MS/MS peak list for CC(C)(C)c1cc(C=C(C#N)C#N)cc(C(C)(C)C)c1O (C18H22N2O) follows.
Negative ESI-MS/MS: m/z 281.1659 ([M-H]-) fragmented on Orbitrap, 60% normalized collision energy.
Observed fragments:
m/z 相対強度 帰属
281.1649 6 C18H21N2O-
266.1414 3 C17H18N2O-
265.1335 100 C17H17N2O-
251.1181 12 C16H15N2O-
250.1104 3 C16H14N2O-
249.1027 4
